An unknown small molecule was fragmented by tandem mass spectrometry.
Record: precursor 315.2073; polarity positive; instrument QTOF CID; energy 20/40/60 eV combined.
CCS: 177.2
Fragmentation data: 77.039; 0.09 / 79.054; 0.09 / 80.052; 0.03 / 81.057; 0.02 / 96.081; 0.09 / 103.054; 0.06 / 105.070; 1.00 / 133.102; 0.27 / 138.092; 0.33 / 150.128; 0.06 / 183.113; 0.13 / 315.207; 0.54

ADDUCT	[M+H]+
NEUTRAL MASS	314.1994
FRAGMENTS	138.092 C8H12NO+, 133.102 C10H13+, 105.070 C8H9+
DIAGNOSTIC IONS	77.039 = phenyl
FORMULA	C19H26N2O2
RDBE	8
SMILES	CC(Cc1ccccc1C)NC(=O)C(CC)c1c(C)noc1C
